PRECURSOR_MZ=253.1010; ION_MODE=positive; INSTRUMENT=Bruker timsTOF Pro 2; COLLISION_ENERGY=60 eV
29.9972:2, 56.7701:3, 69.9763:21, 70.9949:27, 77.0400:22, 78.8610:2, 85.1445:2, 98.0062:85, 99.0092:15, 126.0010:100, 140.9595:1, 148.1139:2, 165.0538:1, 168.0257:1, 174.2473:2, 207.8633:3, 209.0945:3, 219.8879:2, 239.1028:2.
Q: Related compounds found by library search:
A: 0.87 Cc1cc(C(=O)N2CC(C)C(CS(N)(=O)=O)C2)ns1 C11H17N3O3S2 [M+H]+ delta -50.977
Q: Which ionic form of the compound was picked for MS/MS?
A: [M+H-CH3OH]+
Q: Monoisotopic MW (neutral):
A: 284.1195
Q: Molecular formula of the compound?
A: C13H20N2O3S
Q: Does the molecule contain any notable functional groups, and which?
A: amide; methoxy
Q: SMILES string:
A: CC(NC(=O)c1cc(C)sn1)C1(OC)CCOCC1
Q: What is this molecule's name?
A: N-[1-(4-methoxyoxan-4-yl)ethyl]-5-methyl-1,2-thiazole-3-carboxamide
